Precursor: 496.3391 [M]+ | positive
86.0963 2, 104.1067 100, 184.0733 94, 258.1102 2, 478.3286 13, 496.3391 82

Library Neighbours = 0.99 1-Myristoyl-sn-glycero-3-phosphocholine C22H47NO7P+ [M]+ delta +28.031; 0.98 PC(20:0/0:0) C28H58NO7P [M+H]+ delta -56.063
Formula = C24H51NO7P+
Fragments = 478.3286 C24H49NO6P+, 184.0733 C5H15NO4P+, 104.1067 C5H14NO+
Neutral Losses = H2O (water) to 478.3286
Diagnostic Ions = 184.0733 = phosphocholine head group; 104.1067 = choline
Class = Glycerophospholipids / Glycerophosphocholines
Smiles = CCCCCCCCCCCCCCCC(=O)OCC(O)COP(=O)(O)OCC[N+](C)(C)C
Instrument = Orbitrap ID-X
Collision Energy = NCE 20
